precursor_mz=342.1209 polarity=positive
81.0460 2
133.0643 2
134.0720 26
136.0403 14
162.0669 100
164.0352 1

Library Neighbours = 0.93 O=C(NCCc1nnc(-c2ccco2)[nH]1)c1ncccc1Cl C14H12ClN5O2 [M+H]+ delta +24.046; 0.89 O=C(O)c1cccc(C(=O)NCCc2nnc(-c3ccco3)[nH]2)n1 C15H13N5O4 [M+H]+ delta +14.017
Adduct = [M+H]+
Candidate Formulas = C16H15N5O4 (+3.6 ppm), C11H13F2N9O2 (-7.0 ppm), C9H17F6N5S (+8.0 ppm); 62 CHNOPSFCl formulas within 10 ppm
Formula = C16H15N5O4
Fragments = 162.0669 C8H8N3O+; 136.0403 C7H6NO2+; 134.0720 C7H8N3+
Smiles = COC(=O)c1ccc(C(=O)NCCc2nnc(-c3ccco3)[nH]2)nc1
Instrument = Bruker timsTOF Pro 2
Collision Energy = 40 eV
